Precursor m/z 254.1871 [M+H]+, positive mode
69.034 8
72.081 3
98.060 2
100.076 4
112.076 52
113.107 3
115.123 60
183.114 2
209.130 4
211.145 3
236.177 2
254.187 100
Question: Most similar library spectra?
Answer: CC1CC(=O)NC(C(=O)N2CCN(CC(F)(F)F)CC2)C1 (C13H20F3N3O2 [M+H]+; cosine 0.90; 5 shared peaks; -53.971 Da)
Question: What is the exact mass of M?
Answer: 253.1790
Question: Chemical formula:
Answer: C13H23N3O2
Question: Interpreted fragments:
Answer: 115.123 C6H15N2+; 112.076 C6H10NO+; 69.034 C4H5O+
Question: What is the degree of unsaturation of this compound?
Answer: 4
Question: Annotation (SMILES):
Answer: CCN1CCN(C(=O)C2CC(C)CC(=O)N2)CC1
Question: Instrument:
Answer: Bruker timsTOF Pro 2
Question: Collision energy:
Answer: 20/40/60 eV combined
Question: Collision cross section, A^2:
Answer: 157.9
